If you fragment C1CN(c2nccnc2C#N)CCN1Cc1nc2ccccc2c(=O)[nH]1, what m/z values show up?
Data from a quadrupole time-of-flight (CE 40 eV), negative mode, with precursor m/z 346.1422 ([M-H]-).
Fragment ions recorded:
92.0251: I = 4.7 (C4H2N3-)
119.0367: I = 100.0 (C5H3N4-)
145.0404: I = 8.0 (C8H5N2O-)
158.0488: I = 43.3 (C7H4N5-)
159.0558: I = 23.4 (C9H7N2O-)
184.0505: I = 3.1 (C10H6N3O-)
200.0836: I = 53.3 (C11H10N3O-)
214.0986: I = 22.3 (C12H12N3O-)
CCS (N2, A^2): 185.8
